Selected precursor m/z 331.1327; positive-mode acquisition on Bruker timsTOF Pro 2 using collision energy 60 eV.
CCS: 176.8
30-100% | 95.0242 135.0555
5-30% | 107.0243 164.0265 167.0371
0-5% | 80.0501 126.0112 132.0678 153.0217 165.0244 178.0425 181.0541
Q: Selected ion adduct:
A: [M+H]+
Q: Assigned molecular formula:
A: C17H19ClN4O
Q: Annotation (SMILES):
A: CN1CCCN(C(=O)c2cnn(C3CC3)c2)c2cc(Cl)ccc21
Q: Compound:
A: 7-chloro-5-(1-cyclopropyl-1H-pyrazole-4-carbonyl)-1-methyl-2,3,4,5-tetrahydro-1H-1,5-benzodiazepine
